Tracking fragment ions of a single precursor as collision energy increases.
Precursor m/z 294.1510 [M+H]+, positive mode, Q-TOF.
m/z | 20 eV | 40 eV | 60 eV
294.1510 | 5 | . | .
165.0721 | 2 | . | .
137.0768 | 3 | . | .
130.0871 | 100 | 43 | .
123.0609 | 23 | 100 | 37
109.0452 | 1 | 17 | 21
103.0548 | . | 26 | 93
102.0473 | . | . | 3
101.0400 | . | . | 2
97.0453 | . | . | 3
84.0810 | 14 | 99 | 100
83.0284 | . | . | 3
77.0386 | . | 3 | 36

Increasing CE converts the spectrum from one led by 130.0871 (C6H12NO2+) to one led by 84.0810 (C5H10N+).
Major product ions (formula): 130.0871 C6H12NO2+, 123.0609 C8H8F+, 109.0452 C7H6F+, 103.0548 C8H7+, 84.0810 C5H10N+, 77.0386 C6H5+. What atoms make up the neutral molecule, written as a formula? C16H20FNO3. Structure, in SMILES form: CC(CC(=O)N1CCCCC1C(=O)O)c1ccccc1F.
